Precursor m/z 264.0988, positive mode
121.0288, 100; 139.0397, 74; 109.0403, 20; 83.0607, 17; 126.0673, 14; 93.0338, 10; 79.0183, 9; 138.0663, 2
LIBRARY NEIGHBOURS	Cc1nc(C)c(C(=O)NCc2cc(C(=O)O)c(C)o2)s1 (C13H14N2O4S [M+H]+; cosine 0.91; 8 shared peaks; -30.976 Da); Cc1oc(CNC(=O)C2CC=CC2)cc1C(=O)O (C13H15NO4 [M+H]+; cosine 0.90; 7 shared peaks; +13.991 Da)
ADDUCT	[M+H]+
CANDIDATE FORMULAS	C10H18NO5P (-2.8 ppm), C12H13N3O4 (+3.5 ppm), C6H15F2N3O6 (-5.2 ppm); 20 CHNOPSFCl formulas within 10 ppm
FORMULA	C12H13N3O4
FRAGMENTS	139.0397 C7H7O3+; 126.0673 C5H8N3O+; 121.0288 C7H5O2+; 109.0403 C5H5N2O+; 83.0607 C4H7N2+
RDBE	8
SMILES	Cc1oc(CNC(=O)c2ccnn2C)cc1C(=O)O
INSTRUMENT	Bruker timsTOF Pro 2
COLLISION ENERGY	40 eV
